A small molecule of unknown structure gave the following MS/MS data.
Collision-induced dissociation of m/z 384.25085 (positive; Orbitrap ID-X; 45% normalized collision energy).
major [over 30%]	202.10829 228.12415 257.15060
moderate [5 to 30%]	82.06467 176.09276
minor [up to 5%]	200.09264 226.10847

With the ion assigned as [M+H]+, the free molecule has mass 384.25085 - 1.0073 = 383.2436.
My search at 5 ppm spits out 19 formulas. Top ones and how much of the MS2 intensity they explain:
C20H29N7O +0.6 ppm, 100%
C16H34FN3O6 +1.1 ppm, 46%
C17H38FN3OS2 -1.2 ppm, 45%
C12H33N9O3S +2.3 ppm, 75%
C19H33N3O5 +4.1 ppm, 95%
Of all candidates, C20H29N7O explains the product ions best (+0.6 ppm, RDBE 10).
Key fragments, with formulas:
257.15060 C13H17N6+, loss of C7H13NO
228.12415 C12H14N5+, loss of C8H16N2O
202.10829 C10H12N5+, loss of C10H18N2O
176.09276 C8H10N5+, loss of C12H20N2O
82.06467 C5H8N+, loss of C15H22N6O
Explained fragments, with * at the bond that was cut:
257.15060 *CN1CCN(c2cc(-n3cccn3)nc(C)n2)CC1
228.12415 *CCN(CC*)c1cc(-n2cccn2)nc(C)n1
176.09276 *N(*)c1cc(-n2cccn2)nc(C)n1
82.06467 *C1CCN(*)CC1
Answer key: 2-{4-[2-methyl-6-(1H-pyrazol-1-yl)pyrimidin-4-yl]piperazin-1-yl}-1-(4-methylpiperidin-1-yl)ethan-1-one (C20H29N7O); SMILES Cc1nc(N2CCN(CC(=O)N3CCC(C)CC3)CC2)cc(-n2cccn2)n1
